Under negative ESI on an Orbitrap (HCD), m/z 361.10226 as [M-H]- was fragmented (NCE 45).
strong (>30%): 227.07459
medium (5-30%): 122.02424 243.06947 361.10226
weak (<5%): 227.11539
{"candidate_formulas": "C18H19FN2O3S (-1.4 ppm), C11H22ClF2N4O3P (+2.6 ppm), C11H16F2N8O2S (+2.9 ppm), C19H20FO4P (+3.3 ppm), C18H16F2N2O4 (+4.8 ppm); 57 CHNOPSFCl formulas within 5 ppm", "formula": "C18H19FN2O3S", "groups": "amide, sulfonamide, benzene ring, pyrrolidine, aryl fluoride", "smiles": "C1CCCN1S(=O)(=O)c1ccc(NC(=O)c2ccc(F)c(C)c2)cc1"}
